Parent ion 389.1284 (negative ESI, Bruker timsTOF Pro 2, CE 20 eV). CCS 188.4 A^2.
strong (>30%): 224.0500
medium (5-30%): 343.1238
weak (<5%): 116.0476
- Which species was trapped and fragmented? [M+HCOO]-
- Neutral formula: C17H20N4O2S
- What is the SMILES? Cc1nc(C)c(CNC(=O)NCC(=O)N2CCc3ccccc32)s1
- What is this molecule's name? 1-[2-(2,3-dihydro-1H-indol-1-yl)-2-oxoethyl]-3-[(2,4-dimethyl-1,3-thiazol-5-yl)methyl]urea
